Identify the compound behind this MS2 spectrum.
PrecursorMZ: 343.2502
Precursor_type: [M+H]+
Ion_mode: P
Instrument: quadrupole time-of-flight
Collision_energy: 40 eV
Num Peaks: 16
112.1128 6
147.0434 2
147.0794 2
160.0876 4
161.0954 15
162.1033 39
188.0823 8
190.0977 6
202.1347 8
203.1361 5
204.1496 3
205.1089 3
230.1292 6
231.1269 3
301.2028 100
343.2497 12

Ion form [M+H]+; neutral M computed as 343.2502 - 1.0073 = 342.2429.
10 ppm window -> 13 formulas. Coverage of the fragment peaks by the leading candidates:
C20H30N4O +2.8 ppm, 96%
C10H28F2N10O +4.0 ppm, 61%
C13H27FN10 +7.3 ppm, 78%
The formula C20H30N4O best accounts for the observed fragments, at +2.8 ppm and RDBE 8.
MS2 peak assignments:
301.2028 C17H25N4O+, loss of propene (C3H6)
202.1347 C12H16N3+, loss of C8H15NO
188.0823 C10H10N3O+, loss of C10H21N
162.1033 C9H12N3+, loss of C11H19NO
112.1128 C7H14N+, loss of C13H17N3O
Fragment-to-structure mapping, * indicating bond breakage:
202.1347 *c1cc(C(C)C)nc2c1cnn2C(C)C
112.1128 *N1CCCC1C(C)C
Solution: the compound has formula C20H30N4O and SMILES CC(C)c1cc(C(=O)N2CCCC2C(C)C)c2cnn(C(C)C)c2n1.
The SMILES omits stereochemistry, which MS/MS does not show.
